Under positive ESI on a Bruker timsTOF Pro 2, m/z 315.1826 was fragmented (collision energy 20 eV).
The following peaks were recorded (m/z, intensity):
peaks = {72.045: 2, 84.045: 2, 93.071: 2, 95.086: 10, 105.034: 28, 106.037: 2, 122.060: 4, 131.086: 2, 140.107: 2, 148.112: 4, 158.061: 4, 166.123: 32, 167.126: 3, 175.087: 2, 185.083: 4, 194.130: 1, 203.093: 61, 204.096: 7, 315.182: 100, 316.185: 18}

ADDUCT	[M+H]+
NEUTRAL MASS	314.1743
FORMULA	C17H22N4O2
FRAGMENTS	203.093 C10H11N4O+, 185.083 C10H9N4+, 122.060 C7H8NO+, 105.034 C7H5O+, 95.086 C7H11+
DIAGNOSTIC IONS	105.034 = benzoyl
SMILES	c1ccccc1C(=O)NCc1cn(C2CCCCCC2O)nn1
